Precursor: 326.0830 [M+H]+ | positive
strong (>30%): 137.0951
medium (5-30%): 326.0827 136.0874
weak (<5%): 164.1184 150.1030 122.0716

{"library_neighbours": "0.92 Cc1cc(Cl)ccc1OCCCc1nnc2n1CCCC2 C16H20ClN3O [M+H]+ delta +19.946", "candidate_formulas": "C15H17Cl2N3O (+2.6 ppm), C9H18ClF2NO7 (+5.3 ppm), C12H21FNO2PS2 (+6.7 ppm); 73 CHNOPSFCl formulas within 10 ppm", "formula": "C15H17Cl2N3O", "precursor_ion": "C15H18Cl2N3O+", "fragments": "164.1184 C9H14N3+, 150.1030 C8H12N3+, 136.0874 C7H10N3+, 122.0716 C6H8N3+", "smiles": "Clc1ccc(OCCCc2nnc3n2CCCC3)c(Cl)c1", "instrument": "Bruker timsTOF Pro 2", "collision_energy": "40 eV", "ccs": "170.6"}
